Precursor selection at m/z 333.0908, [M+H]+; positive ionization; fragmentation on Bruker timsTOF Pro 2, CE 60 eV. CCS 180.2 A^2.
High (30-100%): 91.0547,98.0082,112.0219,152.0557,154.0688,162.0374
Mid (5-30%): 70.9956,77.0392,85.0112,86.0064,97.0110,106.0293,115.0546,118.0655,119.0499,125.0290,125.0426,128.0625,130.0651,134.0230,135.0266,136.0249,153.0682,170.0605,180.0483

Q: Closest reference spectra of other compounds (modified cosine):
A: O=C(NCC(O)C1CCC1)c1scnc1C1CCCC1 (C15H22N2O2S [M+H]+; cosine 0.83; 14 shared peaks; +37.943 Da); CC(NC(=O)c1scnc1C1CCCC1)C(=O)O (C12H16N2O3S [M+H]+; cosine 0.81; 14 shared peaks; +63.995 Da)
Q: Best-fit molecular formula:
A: C16H16N2O4S
Q: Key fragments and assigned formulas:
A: 162.0374 C9H8NS+, 154.0688 C8H12NS+, 135.0266 C8H7S+, 112.0219 C5H6NS+, 98.0082 C4H4NS+
Q: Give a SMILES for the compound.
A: O=C(O)c1cc(NC(=O)c2scnc2C2CCCC2)ccc1O
